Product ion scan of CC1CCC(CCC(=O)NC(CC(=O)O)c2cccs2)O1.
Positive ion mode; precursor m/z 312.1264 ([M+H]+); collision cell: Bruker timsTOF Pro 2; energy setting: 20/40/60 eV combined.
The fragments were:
312.1263 [5.8] "C15H22NO4S+"
158.1177 [21.7] "C8H16NO2+"
155.0163 [44.0] "C7H7O2S+"
141.0913 [70.7] "C8H13O2+"
140.1075 [2.0] "C8H14NO+"
137.0058 [2.1] "C7H5OS+"
123.0808 [35.4] "C8H11O+"
113.0059 [100.0]
111.0267 [5.4] "C6H7S+"
99.0810 [2.4] "C6H11O+"
95.0860 [21.2] "C7H11+"
85.0112 [30.7] "C4H5S+"
81.0704 [30.0] "C6H9+"
79.0548 [7.6] "C6H7+"
77.0393 [3.4] "C6H5+"
Collision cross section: 172.6
